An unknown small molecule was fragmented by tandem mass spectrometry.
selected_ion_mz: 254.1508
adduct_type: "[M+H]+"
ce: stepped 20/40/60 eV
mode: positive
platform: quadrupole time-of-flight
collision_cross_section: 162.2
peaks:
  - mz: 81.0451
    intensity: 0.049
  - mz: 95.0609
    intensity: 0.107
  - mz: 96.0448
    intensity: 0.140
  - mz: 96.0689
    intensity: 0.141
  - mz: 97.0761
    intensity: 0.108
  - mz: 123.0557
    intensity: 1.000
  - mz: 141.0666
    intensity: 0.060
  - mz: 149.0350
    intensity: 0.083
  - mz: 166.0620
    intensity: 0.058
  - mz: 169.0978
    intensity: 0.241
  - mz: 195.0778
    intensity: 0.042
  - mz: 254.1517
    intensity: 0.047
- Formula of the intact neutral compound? C12H19N3O3
- Which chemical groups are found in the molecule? ester, urea
- Compound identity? ethyl 1-methyl-4-{[(propan-2-yl)carbamoyl]amino}-1H-pyrrole-2-carboxylate
- Compound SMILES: CCOC(=O)c1cc(NC(=O)NC(C)C)cn1C
